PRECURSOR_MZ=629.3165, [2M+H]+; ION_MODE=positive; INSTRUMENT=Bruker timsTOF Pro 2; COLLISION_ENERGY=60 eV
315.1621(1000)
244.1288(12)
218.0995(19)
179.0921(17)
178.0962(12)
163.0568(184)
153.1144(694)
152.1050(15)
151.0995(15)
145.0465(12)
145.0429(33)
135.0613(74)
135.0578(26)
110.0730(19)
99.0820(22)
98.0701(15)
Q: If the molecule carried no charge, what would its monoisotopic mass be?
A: 314.1543
Q: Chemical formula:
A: C17H19FN4O
Q: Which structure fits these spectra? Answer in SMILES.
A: n12c(CC)nnc1CN(C(=O)C1CC1c1cccc(F)c1)CC2
Q: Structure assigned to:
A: 3-ethyl-7-[2-(3-fluorophenyl)cyclopropanecarbonyl]-5H,6H,7H,8H-[1,2,4]triazolo[4,3-a]pyrazine
